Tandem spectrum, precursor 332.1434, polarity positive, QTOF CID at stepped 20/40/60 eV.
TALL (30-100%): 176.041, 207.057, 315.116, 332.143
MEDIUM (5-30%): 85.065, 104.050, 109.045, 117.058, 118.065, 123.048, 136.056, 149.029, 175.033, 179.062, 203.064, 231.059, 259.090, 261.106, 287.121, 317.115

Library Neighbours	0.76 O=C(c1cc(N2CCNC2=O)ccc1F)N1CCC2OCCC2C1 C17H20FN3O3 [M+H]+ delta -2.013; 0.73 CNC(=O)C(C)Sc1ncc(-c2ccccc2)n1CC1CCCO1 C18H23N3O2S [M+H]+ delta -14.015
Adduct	[M+H]+
Neutral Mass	331.1354
Formula	C17H21N3O2S
Precursor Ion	C17H22N3O2S+
Fragments	315.116 C17H19N2O2S+; 287.121 C16H19N2OS+; 261.106 C14H17N2OS+; 203.064 C11H11N2S+; 179.062 C12H7N2+; 176.041 C9H8N2S+; 175.033 C9H7N2S+; 85.065 C5H9O+
Smiles	CC(Sc1ncc(-c2ccccc2)n1CC1CCCO1)C(N)=O
